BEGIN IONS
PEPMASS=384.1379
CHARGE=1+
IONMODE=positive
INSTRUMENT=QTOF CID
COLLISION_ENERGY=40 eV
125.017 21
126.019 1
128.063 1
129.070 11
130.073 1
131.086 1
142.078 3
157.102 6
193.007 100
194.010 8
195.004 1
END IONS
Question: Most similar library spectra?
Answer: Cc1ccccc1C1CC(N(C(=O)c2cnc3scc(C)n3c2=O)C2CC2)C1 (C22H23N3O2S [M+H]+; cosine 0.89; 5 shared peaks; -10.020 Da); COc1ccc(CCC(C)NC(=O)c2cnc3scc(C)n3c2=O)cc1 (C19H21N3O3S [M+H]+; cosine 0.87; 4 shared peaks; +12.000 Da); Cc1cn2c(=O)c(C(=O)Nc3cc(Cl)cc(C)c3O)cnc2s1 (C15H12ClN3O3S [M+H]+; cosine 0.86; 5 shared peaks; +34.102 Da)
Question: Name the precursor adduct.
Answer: [M+H]+
Question: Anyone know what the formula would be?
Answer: C20H21N3O3S
Question: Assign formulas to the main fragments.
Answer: 193.007 C8H5N2O2S+; 157.102 C12H13+; 129.070 C10H9+; 125.017 C5H5N2S+
Question: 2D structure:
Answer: CCC1(CNC(=O)c2cnc3scc(C)n3c2=O)OCCc2ccccc21
